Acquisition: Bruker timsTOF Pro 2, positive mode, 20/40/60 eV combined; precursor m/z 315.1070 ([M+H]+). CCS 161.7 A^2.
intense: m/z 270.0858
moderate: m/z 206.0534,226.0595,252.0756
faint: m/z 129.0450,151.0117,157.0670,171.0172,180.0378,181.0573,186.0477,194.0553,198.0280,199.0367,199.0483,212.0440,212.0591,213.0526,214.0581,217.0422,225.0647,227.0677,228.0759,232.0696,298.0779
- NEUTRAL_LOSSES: CH3NO (formamide (or NH3 + CO)) to 270.0858
- Formula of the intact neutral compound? C13H13F3N4O2
- Compound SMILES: CC1OCCN(c2nc(C(F)(F)F)ccc2C#N)C1C(N)=O
